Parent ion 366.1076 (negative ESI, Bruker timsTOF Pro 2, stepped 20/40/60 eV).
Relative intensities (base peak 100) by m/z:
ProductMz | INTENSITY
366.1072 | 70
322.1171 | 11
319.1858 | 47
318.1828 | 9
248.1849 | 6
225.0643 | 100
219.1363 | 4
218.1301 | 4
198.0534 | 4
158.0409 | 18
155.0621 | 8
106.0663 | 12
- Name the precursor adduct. [M-H]-
- Formulas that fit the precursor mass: C17H16F3N3O3 (+1.4 ppm), C10H21F4N5OS2 (+6.8 ppm), C23H14FN3O (+7.6 ppm), C16H18FN3O6 (-8.4 ppm); 107 CHNOPSFCl formulas within 10 ppm
- Provide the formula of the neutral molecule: C17H16F3N3O3
- Losses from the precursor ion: CO2 (carbon dioxide) to 322.1171
- Degrees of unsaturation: 10
- Name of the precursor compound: 1-[1-(2-methylphenyl)-5-(trifluoromethyl)-1H-pyrazole-4-carbonyl]pyrrolidine-3-carboxylic acid
- Write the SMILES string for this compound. Cc1ccccc1-n1ncc(C(=O)N2CCC(C(=O)O)C2)c1C(F)(F)F
